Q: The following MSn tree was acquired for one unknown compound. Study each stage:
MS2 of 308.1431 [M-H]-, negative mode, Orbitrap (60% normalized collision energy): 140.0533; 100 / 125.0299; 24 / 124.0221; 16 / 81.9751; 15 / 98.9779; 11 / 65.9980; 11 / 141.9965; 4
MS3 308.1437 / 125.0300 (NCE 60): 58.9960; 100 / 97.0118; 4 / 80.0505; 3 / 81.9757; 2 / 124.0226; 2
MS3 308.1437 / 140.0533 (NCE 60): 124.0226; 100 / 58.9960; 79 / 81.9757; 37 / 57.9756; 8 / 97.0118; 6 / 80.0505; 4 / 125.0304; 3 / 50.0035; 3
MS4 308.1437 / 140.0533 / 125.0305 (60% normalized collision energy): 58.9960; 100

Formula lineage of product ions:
C15H22N3O2S-, minus C9H15N2O2 gives C6H7NS-
C15H22N3O2S-, minus C8H12N2O2 gives C7H10NS-, minus CH3 gives C6H7NS-
Top-ranked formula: C15H23N3O2S. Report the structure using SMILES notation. CC(NC(=O)C1CCCC(=O)N1)c1nc(C(C)(C)C)cs1.
